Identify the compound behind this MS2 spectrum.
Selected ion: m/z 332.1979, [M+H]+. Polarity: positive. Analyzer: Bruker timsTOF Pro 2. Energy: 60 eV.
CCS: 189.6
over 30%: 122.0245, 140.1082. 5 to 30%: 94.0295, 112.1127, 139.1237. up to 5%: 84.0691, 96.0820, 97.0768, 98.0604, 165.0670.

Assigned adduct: [M+H]+. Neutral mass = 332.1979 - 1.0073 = 331.1906 Da.
Filtering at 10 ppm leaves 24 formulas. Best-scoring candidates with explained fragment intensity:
C11H25N9OS +1.0 ppm, 70%
C18H25N3O3 +3.1 ppm, 100%
C13H26ClN7O +5.7 ppm, 100%
C12H26N7O2P +6.2 ppm, 100%
C11H22FN9O2 +7.8 ppm, 100%
Candidate C18H25N3O3 preferred (+3.1 ppm, RDBE 8); candidates such as C13H26ClN7O achieve the same coverage only with more heteroatom kinds.
With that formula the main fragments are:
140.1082 C8H14NO+, loss of C10H12N2O2
139.1237 C8H15N2+, loss of C10H11NO3
122.0245 C6H4NO2+, loss of C12H22N2O
112.1127 C7H14N+, loss of C11H12N2O3
94.0295 C5H4NO+, loss of C13H22N2O2
Parts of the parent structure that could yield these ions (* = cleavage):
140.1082 *CCN1CCCCCC1=O
122.0245 *Oc1ccc(C(*)=O)cn1
94.0295 *Oc1ccc(*)cn1
Output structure O=C(NCCN1CCCCCC1=O)c1ccc(OCC2CC2)nc1, formula C18H25N3O3.
